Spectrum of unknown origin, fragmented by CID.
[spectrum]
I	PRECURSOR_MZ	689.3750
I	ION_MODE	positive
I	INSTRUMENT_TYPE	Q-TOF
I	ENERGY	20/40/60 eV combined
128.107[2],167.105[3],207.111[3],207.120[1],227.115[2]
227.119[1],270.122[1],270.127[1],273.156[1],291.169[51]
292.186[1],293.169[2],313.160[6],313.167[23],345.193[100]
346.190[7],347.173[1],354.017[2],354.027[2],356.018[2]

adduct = [2M+H]+
formula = C18H24N4O3
name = 4-{[(3aR,7aS)-1-(2-methoxyethyl)-2-oxo-octahydro-1H-imidazo[4,5-c]pyridin-5-yl]methyl}-2-methoxybenzonitrile
smiles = COCCN1C(=O)NC2CN(Cc3ccc(C#N)c(OC)c3)CCC21
